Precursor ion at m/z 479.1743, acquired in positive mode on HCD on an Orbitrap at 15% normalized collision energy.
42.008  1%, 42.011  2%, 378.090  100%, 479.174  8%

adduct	[M+H]+
neutral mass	478.1675
candidate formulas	C25H26N4O4S (-0.9 ppm), C20H41Cl2O2PS2 (+1.6 ppm), C18H37ClFN2O3PS2 (+3.0 ppm), C15H27N8O8P (-4.0 ppm); 160 CHNOPSFCl formulas within 5 ppm
formula	C25H26N4O4S
smiles	COc1ccc(C)cc1-n1c(SCC(=O)NCC2CCCO2)nc2c([nH]c3ccccc32)c1=O
